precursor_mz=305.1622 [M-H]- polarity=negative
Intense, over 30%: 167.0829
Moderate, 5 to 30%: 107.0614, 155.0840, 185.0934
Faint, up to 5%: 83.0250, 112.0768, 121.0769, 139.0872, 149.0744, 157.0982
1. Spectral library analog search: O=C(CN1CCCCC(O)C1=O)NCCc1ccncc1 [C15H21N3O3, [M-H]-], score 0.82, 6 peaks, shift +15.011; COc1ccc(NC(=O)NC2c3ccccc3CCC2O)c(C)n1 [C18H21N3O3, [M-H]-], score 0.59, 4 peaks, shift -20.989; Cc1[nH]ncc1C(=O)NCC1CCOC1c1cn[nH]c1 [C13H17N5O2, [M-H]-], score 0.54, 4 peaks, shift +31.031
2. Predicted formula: C15H22N4O3
3. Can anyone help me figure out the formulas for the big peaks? 185.0934 C8H13N2O3-; 167.0829 C8H11N2O2-; 157.0982 C7H13N2O2-; 155.0840 C7H11N2O2-; 107.0614 C6H7N2-
4. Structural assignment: Cc1nccnc1CCNC(=O)CN1CCCCC(O)C1=O
5. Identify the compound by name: 2-(3-hydroxy-2-oxoazepan-1-yl)-N-[2-(3-methylpyrazin-2-yl)ethyl]acetamide
6. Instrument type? Bruker timsTOF Pro 2
7. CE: stepped 20/40/60 eV
8. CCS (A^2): 174.1
